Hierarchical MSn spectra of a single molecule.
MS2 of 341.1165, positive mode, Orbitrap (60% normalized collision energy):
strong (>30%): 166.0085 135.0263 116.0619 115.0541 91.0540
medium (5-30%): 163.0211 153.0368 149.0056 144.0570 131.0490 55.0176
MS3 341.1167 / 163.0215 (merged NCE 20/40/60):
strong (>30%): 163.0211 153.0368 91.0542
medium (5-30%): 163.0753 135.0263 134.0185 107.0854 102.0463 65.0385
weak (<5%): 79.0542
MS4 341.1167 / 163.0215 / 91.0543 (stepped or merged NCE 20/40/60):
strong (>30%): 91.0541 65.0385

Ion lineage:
C15H21N2O5S+, minus C6H14N2O4 gives C9H7OS+
{"adduct": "[M+H]+", "formula": "C15H20N2O5S", "smiles": "CC(C)c1ccc(C(=O)O)cc1S(=O)(=O)N1CCNC(=O)CC1"}
